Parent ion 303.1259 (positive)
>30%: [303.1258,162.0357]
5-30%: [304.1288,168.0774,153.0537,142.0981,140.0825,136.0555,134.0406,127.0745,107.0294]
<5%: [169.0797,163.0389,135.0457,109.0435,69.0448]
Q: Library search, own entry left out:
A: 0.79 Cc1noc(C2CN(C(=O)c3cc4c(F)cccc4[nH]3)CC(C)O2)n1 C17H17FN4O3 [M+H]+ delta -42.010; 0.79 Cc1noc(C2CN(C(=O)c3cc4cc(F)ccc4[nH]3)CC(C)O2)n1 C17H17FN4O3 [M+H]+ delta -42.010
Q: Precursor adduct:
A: [M+H]+
Q: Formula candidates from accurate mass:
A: C15H15FN4O2 (+2.4 ppm), C16H24Cl2O (-5.9 ppm), C11H21ClF2N2O3 (-7.5 ppm); 42 CHNOPSFCl formulas within 10 ppm
Q: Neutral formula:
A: C15H15FN4O2
Q: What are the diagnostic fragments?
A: 109.0435 = fluorobenzyl
Q: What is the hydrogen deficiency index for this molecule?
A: 10
Q: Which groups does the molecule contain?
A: amide, methoxy, benzene ring, indole, pyrazole, aryl fluoride
Q: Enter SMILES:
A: COc1c(NC(=O)c2cc3c(F)cccc3[nH]2)c(C)nn1C
Q: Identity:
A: 4-fluoro-N-(5-methoxy-1,3-dimethyl-1H-pyrazol-4-yl)-1H-indole-2-carboxamide
Q: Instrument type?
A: Bruker timsTOF Pro 2
Q: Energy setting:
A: stepped 20/40/60 eV
Q: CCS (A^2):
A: 175.0
